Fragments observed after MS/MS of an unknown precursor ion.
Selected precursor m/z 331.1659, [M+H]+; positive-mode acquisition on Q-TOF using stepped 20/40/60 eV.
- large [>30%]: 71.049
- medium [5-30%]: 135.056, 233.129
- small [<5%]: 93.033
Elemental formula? C18H22N2O4
What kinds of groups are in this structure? ester; benzene ring
Structure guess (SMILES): CC(C)(C)CC(=O)Oc1ccc(-c2noc(C3CCCO3)n2)cc1
